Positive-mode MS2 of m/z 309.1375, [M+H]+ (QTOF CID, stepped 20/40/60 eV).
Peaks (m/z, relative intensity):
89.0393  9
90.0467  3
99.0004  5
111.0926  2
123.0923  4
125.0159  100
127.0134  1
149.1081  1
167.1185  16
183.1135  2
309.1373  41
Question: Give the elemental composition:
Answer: C16H21ClN2O2
Question: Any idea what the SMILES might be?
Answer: Cc1nn(CC(O)COCc2ccccc2Cl)c(C)c1C
